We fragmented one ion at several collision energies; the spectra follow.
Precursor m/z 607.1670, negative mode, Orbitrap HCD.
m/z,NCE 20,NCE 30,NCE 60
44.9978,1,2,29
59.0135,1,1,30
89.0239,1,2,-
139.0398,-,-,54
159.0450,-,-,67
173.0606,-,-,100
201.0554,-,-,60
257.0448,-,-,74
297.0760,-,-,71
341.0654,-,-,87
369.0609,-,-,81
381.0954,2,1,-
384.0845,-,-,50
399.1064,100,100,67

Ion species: [M+HCOO]-. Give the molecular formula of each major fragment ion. 384.0845 C20H16O8-; 369.0609 C19H13O8-; 341.0654 C18H13O7-; 297.0760 C17H13O5-; 257.0448 C14H9O5-; 201.0554 C12H9O3-; 173.0606 C11H9O2-; 159.0450 C10H7O2-. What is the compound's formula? C27H30O13. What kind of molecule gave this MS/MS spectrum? Lignans, neolignans and related compounds / Lignan glycosides. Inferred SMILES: COc1cc(C2c3cc4c(c(OC5OC(CO)C(O)C(O)C5O)c3CC3COC(=O)C32)OCO4)cc(OC)c1O. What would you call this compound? alpha-peltatin-beta-D-glucoside.
